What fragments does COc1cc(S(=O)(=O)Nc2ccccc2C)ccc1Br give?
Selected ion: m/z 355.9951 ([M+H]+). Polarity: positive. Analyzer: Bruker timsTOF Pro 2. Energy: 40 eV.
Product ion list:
M/Z	106.065	107.073	154.946
intensity	13	100	13
ann	C7H8N+	C7H9N+	-
CCS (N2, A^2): 164.3
